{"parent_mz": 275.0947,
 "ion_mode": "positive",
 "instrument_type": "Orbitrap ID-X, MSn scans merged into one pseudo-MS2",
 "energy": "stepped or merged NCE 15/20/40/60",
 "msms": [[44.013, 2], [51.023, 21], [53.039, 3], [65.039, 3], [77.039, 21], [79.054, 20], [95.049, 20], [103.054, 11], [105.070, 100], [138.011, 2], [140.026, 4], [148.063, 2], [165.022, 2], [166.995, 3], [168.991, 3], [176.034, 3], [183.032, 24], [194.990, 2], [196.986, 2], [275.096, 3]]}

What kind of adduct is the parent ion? [M+H]+
Formula: C15H15ClN2O
Are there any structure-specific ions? 77.039 = phenyl
Structure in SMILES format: Cc1ccccc1CNc1cc(C(N)=O)ccc1Cl
Name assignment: 4-chloro-3-{[(2-methylphenyl)methyl]amino}benzamide
